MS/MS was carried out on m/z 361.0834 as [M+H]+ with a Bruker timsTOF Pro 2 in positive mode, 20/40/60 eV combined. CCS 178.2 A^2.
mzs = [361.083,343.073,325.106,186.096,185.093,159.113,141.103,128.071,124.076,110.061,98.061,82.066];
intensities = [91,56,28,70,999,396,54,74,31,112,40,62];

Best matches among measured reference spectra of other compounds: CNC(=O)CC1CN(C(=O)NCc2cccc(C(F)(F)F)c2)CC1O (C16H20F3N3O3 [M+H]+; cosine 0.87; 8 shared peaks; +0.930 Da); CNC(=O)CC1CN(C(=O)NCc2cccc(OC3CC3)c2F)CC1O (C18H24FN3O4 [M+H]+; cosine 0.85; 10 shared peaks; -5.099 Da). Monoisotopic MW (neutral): 360.0756. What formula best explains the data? C14H18Cl2N4O3. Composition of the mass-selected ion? C14H19Cl2N4O3+. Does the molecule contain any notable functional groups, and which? amide, alcohol, urea, pyridine, pyrrolidine, aryl chloride. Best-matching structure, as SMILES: CNC(=O)CC1CN(C(=O)NCc2c(Cl)cncc2Cl)CC1O.
